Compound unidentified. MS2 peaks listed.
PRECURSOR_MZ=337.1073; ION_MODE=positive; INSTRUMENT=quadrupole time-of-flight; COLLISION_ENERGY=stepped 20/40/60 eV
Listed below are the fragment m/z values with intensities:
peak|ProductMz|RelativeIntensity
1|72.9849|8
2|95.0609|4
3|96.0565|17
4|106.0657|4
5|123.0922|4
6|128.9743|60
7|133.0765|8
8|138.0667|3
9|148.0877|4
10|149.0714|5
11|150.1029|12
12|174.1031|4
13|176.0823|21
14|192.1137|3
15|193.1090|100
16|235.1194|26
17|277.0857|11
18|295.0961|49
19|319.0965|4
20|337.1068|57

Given [M+H]+, one obtains M = 337.1073 - 1.0073 = 336.1000 Da.
Mass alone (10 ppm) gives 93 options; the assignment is C15H17ClN4O3, error +3.3 ppm, RDBE 9.
Major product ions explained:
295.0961 C13H16ClN4O2+, loss of ketene (C2H2O)
235.1194 C11H15N4O2+, loss of C4H3ClO
193.1090 C9H13N4O+, loss of C6H5ClO2
176.0823 C9H10N3O+, loss of C6H8ClNO2
128.9743 C5H2ClO2+, loss of C10H16N4O
Substructures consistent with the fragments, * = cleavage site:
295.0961 *Nc1c[nH]nc1C1CCCN(C(=O)c2ccc(Cl)o2)C1
235.1194 *C(=O)N1CCCC(c2n[nH]cc2NC(C)=O)C1
176.0823 *C(=O)N1CCCC(c2n[nH]cc2*)C1
128.9743 *C(=O)c1ccc(Cl)o1
It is N-{3-[1-(5-chlorofuran-2-carbonyl)piperidin-3-yl]-1H-pyrazol-4-yl}acetamide, C15H17ClN4O3; SMILES string CC(=O)Nc1c[nH]nc1C1CCCN(C(=O)c2ccc(Cl)o2)C1.
